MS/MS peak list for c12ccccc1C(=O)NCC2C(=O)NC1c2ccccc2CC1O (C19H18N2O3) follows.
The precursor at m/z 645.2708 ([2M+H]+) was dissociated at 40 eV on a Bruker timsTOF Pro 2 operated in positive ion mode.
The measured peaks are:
[191.082]=1000 | [162.055]=476 | [323.139]=228 | [133.065]=209 | [294.113]=188 | [276.102]=70
Collision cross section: 246.7
